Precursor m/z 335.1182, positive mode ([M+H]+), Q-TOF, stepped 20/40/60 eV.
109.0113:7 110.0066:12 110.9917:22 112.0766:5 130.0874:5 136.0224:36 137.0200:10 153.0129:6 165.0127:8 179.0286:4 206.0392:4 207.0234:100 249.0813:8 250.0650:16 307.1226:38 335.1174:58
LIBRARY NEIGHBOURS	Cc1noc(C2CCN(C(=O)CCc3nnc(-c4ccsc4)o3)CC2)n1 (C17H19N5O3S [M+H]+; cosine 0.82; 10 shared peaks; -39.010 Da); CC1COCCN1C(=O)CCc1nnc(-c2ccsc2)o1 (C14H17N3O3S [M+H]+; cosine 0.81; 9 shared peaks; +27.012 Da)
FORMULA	C15H18N4O3S
NEUTRAL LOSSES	CO (carbon monoxide) to 307.1226
SMILES	s1ccc(-c2nnc(CCC(=O)N3CCNC(=O)C3(C)C)o2)c1
